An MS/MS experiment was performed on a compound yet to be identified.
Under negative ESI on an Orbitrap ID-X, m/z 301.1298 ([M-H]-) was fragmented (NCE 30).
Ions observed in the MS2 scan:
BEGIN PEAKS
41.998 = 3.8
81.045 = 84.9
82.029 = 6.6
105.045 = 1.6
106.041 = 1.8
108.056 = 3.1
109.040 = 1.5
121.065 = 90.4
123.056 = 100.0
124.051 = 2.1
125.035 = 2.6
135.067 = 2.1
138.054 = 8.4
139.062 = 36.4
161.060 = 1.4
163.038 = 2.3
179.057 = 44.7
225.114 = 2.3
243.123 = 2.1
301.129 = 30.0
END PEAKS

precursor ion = C15H17N4O3-
formula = C15H18N4O3
rdbe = 9
groups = amide; benzene ring; pyrazole
smiles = C(Oc1ccc(CC)cc1)C(=O)NNC(=O)c1cc(C)[nH]n1
